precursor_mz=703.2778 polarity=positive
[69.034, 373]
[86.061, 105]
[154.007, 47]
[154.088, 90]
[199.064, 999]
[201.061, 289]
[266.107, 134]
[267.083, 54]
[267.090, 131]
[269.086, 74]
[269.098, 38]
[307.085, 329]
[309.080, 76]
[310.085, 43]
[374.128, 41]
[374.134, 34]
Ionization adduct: [2M+H]+
Predicted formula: C17H22ClN3O3
SMILES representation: CN(C)C(=O)c1cc(NC(=O)CCCNC(=O)C2CC2)ccc1Cl
Instrument: Bruker timsTOF Pro 2
Which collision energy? 60 eV
Collision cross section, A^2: 252.1
